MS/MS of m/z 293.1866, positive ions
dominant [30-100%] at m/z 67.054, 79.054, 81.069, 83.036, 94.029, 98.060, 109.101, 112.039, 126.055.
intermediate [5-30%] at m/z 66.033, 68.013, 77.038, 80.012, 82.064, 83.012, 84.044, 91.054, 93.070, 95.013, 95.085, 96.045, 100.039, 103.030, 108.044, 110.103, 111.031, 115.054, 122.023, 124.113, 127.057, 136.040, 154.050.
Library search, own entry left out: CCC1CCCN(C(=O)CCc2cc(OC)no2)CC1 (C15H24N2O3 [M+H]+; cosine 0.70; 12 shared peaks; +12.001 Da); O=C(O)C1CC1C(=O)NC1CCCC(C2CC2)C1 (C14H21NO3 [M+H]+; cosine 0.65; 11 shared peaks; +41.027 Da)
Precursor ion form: [M+H]+
Formulas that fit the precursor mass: C16H24N2O3 (+2.2 ppm), C15H29ClO3 (-4.1 ppm), C14H21FN6 (-6.3 ppm), C9H21FN8O2 (+7.4 ppm); 13 CHNOPSFCl formulas within 10 ppm
Formula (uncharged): C16H24N2O3
Assigned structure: o1nc(OC)cc1CCC(=O)N1CC(C)(C)C2CCCC21
What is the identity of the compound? rac-1-[(3aR,6aR)-3,3-dimethyl-octahydrocyclopenta[b]pyrrol-1-yl]-3-(3-methoxy-1,2-oxazol-5-yl)propan-1-one
MS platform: Bruker timsTOF Pro 2
Collision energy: 60 eV
CCS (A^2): 169.7
